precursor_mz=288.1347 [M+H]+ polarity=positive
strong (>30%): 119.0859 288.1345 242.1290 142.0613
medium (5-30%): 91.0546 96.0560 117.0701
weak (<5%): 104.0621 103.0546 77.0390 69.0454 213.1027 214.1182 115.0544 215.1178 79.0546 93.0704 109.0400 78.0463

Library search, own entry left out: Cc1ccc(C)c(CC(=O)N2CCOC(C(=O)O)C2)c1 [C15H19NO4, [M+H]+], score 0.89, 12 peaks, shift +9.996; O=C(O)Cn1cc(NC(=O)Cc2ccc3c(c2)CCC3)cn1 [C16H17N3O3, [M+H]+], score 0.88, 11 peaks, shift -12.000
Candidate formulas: C15H17N3O3 (+1.5 ppm), C13H14FN7 (-7.1 ppm), C7H22ClN7OS (-7.3 ppm), C8H22FN5OS2 (+8.5 ppm); 28 CHNOPSFCl formulas within 10 ppm
Elemental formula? C15H17N3O3
Parent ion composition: C15H18N3O3+
Peak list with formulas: 242.1290 C14H16N3O+, 142.0613 C5H8N3O2+, 119.0859 C9H11+, 117.0701 C9H9+, 104.0621 C8H8+, 103.0546 C8H7+, 96.0560 C4H6N3+, 91.0546 C7H7+
Anyone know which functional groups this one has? carboxylic acid, amide, benzene ring, pyrazole
Structure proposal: Cc1cc(C)cc(CC(=O)Nc2cnn(CC(=O)O)c2)c1
MS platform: Bruker timsTOF Pro 2
Energy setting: stepped 20/40/60 eV
Collision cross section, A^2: 177.8
